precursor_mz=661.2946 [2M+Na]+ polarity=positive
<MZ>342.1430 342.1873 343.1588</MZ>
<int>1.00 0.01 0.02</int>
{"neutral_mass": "319.1532", "formula": "C16H21N3O4", "fragments": "342.1430 C16H21N3NaO4+", "instrument": "Bruker timsTOF Pro 2", "collision_energy": "20/40/60 eV combined", "ccs": "231.5"}
